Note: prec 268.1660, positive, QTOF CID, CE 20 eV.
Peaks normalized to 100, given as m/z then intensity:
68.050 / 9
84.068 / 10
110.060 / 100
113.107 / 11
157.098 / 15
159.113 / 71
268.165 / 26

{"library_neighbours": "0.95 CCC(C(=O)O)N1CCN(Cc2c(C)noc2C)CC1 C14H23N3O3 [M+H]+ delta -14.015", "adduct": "[M+H]+", "neutral_mass": "267.1583", "formula": "C13H21N3O3", "fragments": "159.113 C7H15N2O2+; 157.098 C7H13N2O2+; 113.107 C6H13N2+; 110.060 C6H8NO+; 84.068 C4H8N2+; 68.050 C4H6N+", "name": "2-{4-[(3,5-dimethyl-1,2-oxazol-4-yl)methyl]piperazin-1-yl}propanoic acid", "smiles": "Cc1noc(C)c1CN1CCN(C(C)C(=O)O)CC1"}
